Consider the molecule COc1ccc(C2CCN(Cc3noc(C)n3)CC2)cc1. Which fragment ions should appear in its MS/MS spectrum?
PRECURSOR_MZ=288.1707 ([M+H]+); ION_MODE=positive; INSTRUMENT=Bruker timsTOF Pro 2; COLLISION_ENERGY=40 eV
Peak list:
Strong [over 30%]: 70.0655, 133.0657
Medium [5 to 30%]: 91.0546, 95.0614, 121.0657, 146.0735, 161.0966, 204.1391
Weak [up to 5%]: 83.0610, 112.0877, 118.0425, 119.0497, 129.0706, 131.0499, 147.0804
